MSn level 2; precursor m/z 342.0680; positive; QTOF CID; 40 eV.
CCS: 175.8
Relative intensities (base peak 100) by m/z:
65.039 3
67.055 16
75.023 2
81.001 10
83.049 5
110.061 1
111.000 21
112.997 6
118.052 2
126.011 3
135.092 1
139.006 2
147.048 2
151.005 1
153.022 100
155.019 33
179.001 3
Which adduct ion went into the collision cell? [M+H]+
Q: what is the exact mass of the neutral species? 341.0601
Precursor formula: C14H17ClN3O3S+
Label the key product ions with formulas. 153.022 C7H6ClN2+, 111.000 C6H4Cl+, 67.055 C5H7+
Formula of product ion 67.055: C5H7+
Single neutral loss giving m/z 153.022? C7H11NO3S
What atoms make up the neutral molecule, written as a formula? C14H16ClN3O3S
Ring/double-bond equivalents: 8
Which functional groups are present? aniline nitrogen; benzene ring; aryl chloride
In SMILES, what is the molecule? CS(=O)(=O)CC1(CNc2nc(-c3ccc(Cl)cc3)no2)CC1
Molecule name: 3-(4-chlorophenyl)-N-{[1-(methanesulfonylmethyl)cyclopropyl]methyl}-1,2,4-oxadiazol-5-amine
